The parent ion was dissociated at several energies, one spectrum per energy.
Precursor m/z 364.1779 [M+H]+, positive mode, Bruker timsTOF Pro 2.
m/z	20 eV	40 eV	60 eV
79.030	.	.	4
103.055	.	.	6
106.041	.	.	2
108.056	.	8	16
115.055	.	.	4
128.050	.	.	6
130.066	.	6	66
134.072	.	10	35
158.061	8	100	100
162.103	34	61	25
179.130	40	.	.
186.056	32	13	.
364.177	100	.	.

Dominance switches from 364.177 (C20H22N5O2+) to 158.061 (C10H8NO+) across the collision energy range.
1. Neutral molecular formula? C20H21N5O2
2. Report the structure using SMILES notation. O=C(Cc1cc2ccccc2[nH]c1=O)NC1CCCN(c2ncccn2)C1
